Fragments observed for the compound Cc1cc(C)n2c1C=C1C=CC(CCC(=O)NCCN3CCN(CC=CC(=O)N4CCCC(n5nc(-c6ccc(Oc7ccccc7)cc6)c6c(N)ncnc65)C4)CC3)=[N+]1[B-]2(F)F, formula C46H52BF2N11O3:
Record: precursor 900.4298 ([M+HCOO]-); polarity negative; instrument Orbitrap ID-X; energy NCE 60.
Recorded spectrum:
249.1071[1000],
207.1093[634],
275.0922[443],
385.1775[245],
302.1048[216],
246.1133[170]
